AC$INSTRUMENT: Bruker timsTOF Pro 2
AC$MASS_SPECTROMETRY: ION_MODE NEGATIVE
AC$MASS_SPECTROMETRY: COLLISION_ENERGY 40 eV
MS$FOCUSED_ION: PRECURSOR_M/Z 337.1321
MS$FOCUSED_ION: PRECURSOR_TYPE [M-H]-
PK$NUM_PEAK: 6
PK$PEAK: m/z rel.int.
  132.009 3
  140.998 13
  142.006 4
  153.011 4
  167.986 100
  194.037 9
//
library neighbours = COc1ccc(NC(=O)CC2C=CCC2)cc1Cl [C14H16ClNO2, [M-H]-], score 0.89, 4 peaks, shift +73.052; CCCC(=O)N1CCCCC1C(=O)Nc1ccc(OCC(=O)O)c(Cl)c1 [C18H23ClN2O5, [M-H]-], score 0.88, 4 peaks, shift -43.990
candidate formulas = C17H23ClN2O3 (-1.0 ppm), C12H24Cl2N6O (+1.5 ppm), C13H21F3N4OS (+1.7 ppm), C10H19F5N4O3 (+4.9 ppm); 51 CHNOPSFCl formulas within 10 ppm
formula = C17H23ClN2O3
fragments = 194.037 C10H9ClNO-, 167.986 C7H3ClNO2-, 153.011 C8H6ClO-, 142.006 C6H5ClNO-
smiles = CN(C(=O)Nc1cc(Cl)ccc1OCC1CCOC1)C1CCC1
